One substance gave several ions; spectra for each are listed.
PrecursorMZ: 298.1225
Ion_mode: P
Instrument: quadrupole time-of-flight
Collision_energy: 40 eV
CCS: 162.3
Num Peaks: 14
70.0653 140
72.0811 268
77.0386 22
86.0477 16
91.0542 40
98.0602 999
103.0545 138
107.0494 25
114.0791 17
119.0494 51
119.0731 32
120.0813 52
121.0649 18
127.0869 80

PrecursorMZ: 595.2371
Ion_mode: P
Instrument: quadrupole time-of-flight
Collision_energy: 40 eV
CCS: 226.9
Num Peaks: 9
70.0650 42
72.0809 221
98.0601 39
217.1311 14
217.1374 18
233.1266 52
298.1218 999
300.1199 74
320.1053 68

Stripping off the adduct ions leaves 297.1152 from 298.1225 as [M+H]+, 297.1149 from 595.2371 as [2M+H]+.
Q: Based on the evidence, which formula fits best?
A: C13H19N3O3S
Q: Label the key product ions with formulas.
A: from the [M+H]+ precursor, 127.0869 C6H11N2O+, 103.0545 C8H7+, 98.0602 C5H8NO+, 72.0811 C4H10N+, 70.0653 C4H8N+
Q: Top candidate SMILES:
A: NS(=O)(=O)c1ccc(CCNC(=O)N2CCCC2)cc1
Q: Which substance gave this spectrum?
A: N-[2-(4-sulfamoylphenyl)ethyl]pyrrolidine-1-carboxamide
